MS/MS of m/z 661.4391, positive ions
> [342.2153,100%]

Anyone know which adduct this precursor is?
[2M+Na]+
Elemental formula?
C18H29N3O2
MS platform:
Bruker timsTOF Pro 2
CE:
20/40/60 eV combined
Collision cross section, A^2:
260.2
